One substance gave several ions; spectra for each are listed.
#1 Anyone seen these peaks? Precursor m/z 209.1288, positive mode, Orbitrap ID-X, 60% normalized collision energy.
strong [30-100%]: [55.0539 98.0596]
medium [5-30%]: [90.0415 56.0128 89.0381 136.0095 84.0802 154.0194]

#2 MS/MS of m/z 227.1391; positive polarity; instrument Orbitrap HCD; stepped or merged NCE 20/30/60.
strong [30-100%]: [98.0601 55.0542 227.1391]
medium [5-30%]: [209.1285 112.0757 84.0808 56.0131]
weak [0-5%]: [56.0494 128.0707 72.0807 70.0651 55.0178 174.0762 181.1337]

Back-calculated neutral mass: 226.1321 from 209.1288 as [M+H-H2O]+, 226.1318 from 227.1391 as [M+H]+.
{"formula": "C11H18N2O3", "fragments": "from the [M+H-H2O]+ precursor, 98.0596 C5H8NO+; 84.0802 C5H10N+; 56.0128 C2H2NO+; 55.0539 C4H7+", "smiles": "O=C(O)C1CCCN(C(=O)N2CCCC2)C1"}
